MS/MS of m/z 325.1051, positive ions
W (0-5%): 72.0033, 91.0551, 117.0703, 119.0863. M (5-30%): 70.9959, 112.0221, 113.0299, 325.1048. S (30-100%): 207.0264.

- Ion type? [M+H]+
- State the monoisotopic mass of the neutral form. 324.0966
- Possible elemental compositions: C13H25O3PS2 (-1.4 ppm), C15H20N2O2S2 (+3.7 ppm), C7H16F4N6O2S (-4.1 ppm); 74 CHNOPSFCl formulas within 10 ppm
- Formula: C15H20N2O2S2
- Give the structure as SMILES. c1cc(C)ccc1C(C)N(C)S(=O)(=O)c1sc(C)nc1C
- Give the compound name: N,2,4-trimethyl-N-[1-(4-methylphenyl)ethyl]-1,3-thiazole-5-sulfonamide
- Instrument: Bruker timsTOF Pro 2
- Which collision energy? stepped 20/40/60 eV
- Collision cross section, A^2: 169.9
